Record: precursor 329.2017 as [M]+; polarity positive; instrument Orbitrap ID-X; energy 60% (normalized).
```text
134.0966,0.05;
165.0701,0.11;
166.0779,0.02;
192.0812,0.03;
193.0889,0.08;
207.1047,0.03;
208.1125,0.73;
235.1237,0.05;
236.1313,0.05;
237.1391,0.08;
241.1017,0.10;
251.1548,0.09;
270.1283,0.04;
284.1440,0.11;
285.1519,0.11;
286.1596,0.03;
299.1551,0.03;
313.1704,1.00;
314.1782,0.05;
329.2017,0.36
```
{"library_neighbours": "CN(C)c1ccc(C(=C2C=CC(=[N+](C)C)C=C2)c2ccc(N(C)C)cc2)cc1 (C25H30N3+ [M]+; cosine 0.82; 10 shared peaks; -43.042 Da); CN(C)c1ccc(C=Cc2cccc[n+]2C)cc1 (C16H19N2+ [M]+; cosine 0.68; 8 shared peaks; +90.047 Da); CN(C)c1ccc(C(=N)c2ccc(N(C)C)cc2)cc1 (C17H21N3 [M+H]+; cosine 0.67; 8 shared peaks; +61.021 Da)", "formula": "C23H25N2+", "fragments": "313.1704 C22H21N2+; 285.1519 C21H19N+; 284.1440 C21H18N+; 251.1548 C17H19N2+; 241.1017 C19H13+; 208.1125 C15H14N+; 193.0889 C14H11N+; 165.0701 C13H9+", "class": "Benzene and substituted derivatives / Diphenylmethanes", "groups": "aniline nitrogen; benzene ring", "smiles": "CN(C)c1ccc(C(=C2C=CC(=[N+](C)C)C=C2)c2ccccc2)cc1", "name": "Malachite green cation"}
